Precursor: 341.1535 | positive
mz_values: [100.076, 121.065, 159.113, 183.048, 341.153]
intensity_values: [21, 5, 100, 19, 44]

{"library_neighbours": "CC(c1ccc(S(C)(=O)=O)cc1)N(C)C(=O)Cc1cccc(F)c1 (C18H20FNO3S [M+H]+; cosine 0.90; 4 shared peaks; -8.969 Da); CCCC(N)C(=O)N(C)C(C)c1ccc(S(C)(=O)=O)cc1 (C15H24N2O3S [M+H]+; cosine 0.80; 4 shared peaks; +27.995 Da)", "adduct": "[M+H]+", "candidate_formulas": "C16H24N2O4S (+1.6 ppm), C13H22F2N2O6 (+4.8 ppm), C13H26Cl2N4O2 (+8.6 ppm); 58 CHNOPSFCl formulas within 10 ppm", "formula": "C16H24N2O4S", "diagnostic_ions": "100.076 = methylene-morpholinium", "rdbe": "6", "smiles": "CC(=O)NCC1CN(C(C)c2ccc(S(C)(=O)=O)cc2)CCO1", "instrument": "Bruker timsTOF Pro 2", "collision_energy": "20 eV", "ccs": "182.5"}
